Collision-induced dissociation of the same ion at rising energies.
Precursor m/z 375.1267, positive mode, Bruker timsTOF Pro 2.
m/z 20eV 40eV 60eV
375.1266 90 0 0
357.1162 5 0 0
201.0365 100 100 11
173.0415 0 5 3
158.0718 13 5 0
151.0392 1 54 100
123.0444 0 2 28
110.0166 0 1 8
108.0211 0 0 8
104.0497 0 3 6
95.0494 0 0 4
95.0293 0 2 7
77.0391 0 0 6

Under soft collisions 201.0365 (C9H7F2O3+) leads; under hard collisions 151.0392 (C8H7O3+) leads.
ADDUCT: [M+H]+
FRAGMENTS: 201.0365 C9H7F2O3+, 158.0718 C9H8N3+, 151.0392 C8H7O3+, 123.0444 C7H7O2+
FORMULA: C18H16F2N4O3
SMILES: COc1cc(C(=O)NCc2nc(-c3ccccc3)n[nH]2)ccc1OC(F)F
NAME: 4-(difluoromethoxy)-3-methoxy-N-[(3-phenyl-1H-1,2,4-triazol-5-yl)methyl]benzamide
